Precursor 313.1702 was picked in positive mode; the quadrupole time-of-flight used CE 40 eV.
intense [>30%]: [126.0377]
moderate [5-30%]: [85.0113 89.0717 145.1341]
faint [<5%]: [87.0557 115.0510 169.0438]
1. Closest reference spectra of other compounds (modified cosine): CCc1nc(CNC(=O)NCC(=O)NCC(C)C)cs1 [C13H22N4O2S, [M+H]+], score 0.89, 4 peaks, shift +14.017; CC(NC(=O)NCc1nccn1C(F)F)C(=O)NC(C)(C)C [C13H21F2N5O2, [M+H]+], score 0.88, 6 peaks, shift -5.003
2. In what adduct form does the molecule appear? [M+H]+
3. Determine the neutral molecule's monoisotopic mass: 312.1620
4. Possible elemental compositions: C9H19F3N8O (-1.5 ppm), C12H18F2N8 (+2.2 ppm), C14H24N4O2S (+3.0 ppm), C17H26FO2P (-8.1 ppm); 28 CHNOPSFCl formulas within 10 ppm
5. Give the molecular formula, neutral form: C14H24N4O2S
6. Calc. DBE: 5
7. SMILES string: Cc1nc(C(C)NC(=O)NC(C)C(=O)NC(C)(C)C)cs1
